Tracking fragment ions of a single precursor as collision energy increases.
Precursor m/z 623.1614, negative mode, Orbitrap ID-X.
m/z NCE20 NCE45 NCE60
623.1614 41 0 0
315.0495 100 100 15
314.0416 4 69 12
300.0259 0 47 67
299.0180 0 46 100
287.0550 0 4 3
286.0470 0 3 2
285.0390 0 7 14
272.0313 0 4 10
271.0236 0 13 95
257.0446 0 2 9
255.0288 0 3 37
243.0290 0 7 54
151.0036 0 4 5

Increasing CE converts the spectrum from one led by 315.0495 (C16H11O7-) to one led by 299.0180 (C15H7O7-).
What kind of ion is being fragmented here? [M-H]-
Major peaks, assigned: 315.0495 C16H11O7-; 314.0416 C16H10O7-; 300.0259 C15H8O7-; 299.0180 C15H7O7-; 285.0390 C15H9O6-; 272.0313 C14H8O6-; 271.0236 C14H7O6-; 255.0288 C14H7O5-
Suggest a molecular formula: C28H32O16
What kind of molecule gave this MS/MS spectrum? Flavonoids / Flavonoid glycosides
Biosynthetic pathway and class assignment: Shikimates and Phenylpropanoids; Flavonoids
What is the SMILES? COc1cc(-c2oc3cc(O)cc(O)c3c(=O)c2OC2OC(COC3OC(C)C(O)C(O)C3O)C(O)C(O)C2O)ccc1O
